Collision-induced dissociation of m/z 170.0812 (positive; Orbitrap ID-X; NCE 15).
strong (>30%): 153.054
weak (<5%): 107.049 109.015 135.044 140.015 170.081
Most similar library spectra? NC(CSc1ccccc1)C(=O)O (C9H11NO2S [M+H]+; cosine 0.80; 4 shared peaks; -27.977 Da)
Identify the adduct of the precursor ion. [M+H]+
Monoisotopic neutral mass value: 169.0739
Formula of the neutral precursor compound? C8H11NO3
Peak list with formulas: 153.054 C8H9O3+
Neutral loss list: H3N (ammonia) to 153.054
Predicted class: Benzenoids > Phenols
Classify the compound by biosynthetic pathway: Alkaloids / Tyrosine alkaloids
Best-matching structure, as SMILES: c1(CCN)cc(O)c(O)c(O)c1
Any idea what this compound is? 5-Hydroxydopamine
